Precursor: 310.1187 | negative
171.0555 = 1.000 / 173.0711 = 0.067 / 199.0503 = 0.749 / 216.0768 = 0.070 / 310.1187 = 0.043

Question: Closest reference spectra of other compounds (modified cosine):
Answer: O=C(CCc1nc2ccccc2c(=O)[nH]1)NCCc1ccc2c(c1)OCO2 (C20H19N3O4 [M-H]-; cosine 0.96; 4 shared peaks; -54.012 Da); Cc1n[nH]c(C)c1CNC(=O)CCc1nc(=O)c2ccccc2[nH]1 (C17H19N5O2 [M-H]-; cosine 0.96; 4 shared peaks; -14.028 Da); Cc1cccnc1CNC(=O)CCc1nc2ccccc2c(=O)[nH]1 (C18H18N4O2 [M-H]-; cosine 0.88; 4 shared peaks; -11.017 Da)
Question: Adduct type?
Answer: [M-H]-
Question: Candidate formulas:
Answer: C10H14FN9O2 (+1.7 ppm), C10H22FN5OS2 (+3.2 ppm), C17H17N3O3 (-3.3 ppm), C8H19FN7O3P (-3.6 ppm); 19 CHNOPSFCl formulas within 5 ppm
Question: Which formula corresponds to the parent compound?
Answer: C17H17N3O3
Question: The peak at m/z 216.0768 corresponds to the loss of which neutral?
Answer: C6H6O
Question: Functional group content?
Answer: amide; benzene ring; furan; pyrimidine
Question: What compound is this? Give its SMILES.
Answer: O=C(CCc1nc(=O)c2ccccc2[nH]1)NCCc1ccco1
Question: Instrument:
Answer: Orbitrap ID-X
Question: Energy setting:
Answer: 45% (normalized)
